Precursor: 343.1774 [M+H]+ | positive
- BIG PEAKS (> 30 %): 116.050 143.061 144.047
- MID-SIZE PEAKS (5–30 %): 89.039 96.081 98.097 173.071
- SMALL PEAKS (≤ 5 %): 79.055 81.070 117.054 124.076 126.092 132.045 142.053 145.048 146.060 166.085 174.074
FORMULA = C18H22N4O3
RDBE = 10
SMILES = C1CC(C)N(C(=O)Cn2cnc3c(C)cccc3c2=O)CC1C(N)=O
INSTRUMENT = Bruker timsTOF Pro 2
COLLISION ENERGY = 60 eV
CCS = 180.9
